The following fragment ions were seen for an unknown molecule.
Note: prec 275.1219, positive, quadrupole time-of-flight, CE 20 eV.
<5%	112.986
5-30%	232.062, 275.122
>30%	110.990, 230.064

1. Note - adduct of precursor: [M+H]+
2. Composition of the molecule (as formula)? C15H18N2OS
3. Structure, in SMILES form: CN(C)C(CNC(=O)c1ccsc1)c1ccccc1
